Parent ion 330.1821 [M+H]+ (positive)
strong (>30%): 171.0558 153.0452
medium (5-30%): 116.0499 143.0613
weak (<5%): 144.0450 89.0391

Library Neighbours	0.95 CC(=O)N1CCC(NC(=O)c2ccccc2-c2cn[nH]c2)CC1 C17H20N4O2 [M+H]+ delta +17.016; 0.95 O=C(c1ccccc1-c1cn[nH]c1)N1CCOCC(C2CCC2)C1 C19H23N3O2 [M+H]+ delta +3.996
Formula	C18H23N3O3
Precursor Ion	C18H24N3O3+
Smiles	CC(C)OCC1CN(C(=O)c2ccccc2-c2cn[nH]c2)CCO1
Instrument	Bruker timsTOF Pro 2
Collision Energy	40 eV
Ccs	173.7
